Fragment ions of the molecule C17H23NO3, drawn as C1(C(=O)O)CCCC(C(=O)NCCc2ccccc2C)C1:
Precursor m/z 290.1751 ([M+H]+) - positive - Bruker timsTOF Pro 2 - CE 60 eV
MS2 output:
Low abundance, 0-5%: 78.047 / 144.081
Less abundant, 5-30%: 77.039 / 79.055 / 81.071 / 93.070 / 103.055 / 104.062 / 115.055
Abundant, 30-100%: 91.055 / 117.071 / 119.086
